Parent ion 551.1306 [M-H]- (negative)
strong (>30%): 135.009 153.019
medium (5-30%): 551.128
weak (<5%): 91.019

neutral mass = 552.1376
formula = C28H23ClF2N4O4
fragments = 135.009 C7H3O3-
class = Benzene and substituted derivatives / Anilides
smiles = Cc1cnc(Cl)nc1-c1ccc(N(Cc2ccc(CNC(=O)C(F)F)cc2)C(=O)c2ccc(O)cc2O)cc1
instrument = Orbitrap ID-X
collision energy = NCE 15%
